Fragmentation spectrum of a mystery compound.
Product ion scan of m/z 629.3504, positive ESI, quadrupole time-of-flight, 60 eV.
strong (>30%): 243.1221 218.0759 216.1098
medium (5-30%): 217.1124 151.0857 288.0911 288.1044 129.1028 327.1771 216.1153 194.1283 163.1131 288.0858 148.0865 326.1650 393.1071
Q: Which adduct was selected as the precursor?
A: [2M+Na]+
Q: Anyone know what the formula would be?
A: C14H21N7O
Q: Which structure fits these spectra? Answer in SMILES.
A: CC(C)c1cc(C(=O)NC(C)c2nnnn2C2CC2)nn1C
